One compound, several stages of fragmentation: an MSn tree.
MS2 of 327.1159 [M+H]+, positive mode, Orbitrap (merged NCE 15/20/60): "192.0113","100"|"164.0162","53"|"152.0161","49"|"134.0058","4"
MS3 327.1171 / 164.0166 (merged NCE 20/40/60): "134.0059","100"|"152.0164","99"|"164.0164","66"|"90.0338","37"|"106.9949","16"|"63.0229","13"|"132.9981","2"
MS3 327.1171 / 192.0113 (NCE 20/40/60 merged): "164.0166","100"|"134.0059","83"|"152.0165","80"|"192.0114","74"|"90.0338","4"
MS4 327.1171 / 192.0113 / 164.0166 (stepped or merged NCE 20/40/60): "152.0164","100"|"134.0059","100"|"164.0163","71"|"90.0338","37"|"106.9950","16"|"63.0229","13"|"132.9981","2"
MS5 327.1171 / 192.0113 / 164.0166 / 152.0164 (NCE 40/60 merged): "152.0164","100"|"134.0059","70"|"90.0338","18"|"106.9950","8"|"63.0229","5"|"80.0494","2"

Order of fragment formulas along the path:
C18H19N2O2S+, minus C10H13NO gives C8H6NOS+
C18H19N2O2S+, minus C9H13N gives C9H6NO2S+, minus CO gives C8H6NOS+, minus C gives C7H6NOS+
Formula: C18H18N2O2S
Name: 2-{4-OXO-4H,5H-THIENO[3,2-C]PYRIDIN-5-YL}-N-[3-(PROPAN-2-YL)PHENYL]ACETAMIDE
Smiles: CC(C)c1cccc(NC(=O)Cn2ccc3sccc3c2=O)c1
